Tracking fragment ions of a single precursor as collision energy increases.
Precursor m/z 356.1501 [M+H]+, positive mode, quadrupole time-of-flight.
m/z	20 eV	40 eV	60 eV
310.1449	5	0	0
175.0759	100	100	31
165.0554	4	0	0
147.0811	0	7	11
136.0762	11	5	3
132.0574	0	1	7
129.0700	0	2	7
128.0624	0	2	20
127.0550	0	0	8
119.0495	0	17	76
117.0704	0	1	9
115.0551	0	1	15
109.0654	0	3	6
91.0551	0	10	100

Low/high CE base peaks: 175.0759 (C11H11O2+) / 91.0551 (C7H7+).
formula: C20H21NO5
smiles: COc1cccc(C(NC(=O)c2cccc(C3CCOC3)c2)C(=O)O)c1
name: (2S)-2-(3-methoxyphenyl)-2-{[3-(oxolan-3-yl)phenyl]formamido}acetic acid
